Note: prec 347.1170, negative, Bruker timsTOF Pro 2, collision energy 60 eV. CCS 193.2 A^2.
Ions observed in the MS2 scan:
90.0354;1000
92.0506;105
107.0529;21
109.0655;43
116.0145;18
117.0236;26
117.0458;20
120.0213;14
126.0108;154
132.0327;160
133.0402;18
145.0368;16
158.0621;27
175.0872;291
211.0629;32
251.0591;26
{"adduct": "[M-H]-", "precursor_ion": "C18H20ClN2O3-", "fragments": "175.0872 C10H11N2O-, 132.0327 C7H4N2O-, 90.0354 C6H4N-", "formula": "C18H21ClN2O3", "groups": "amide; benzene ring; furan; aryl chloride", "name": "N-[3-chloro-4-(propylcarbamoyl)phenyl]-2,4,5-trimethylfuran-3-carboxamide", "smiles": "CCCNC(=O)c1ccc(NC(=O)c2c(C)oc(C)c2C)cc1Cl"}
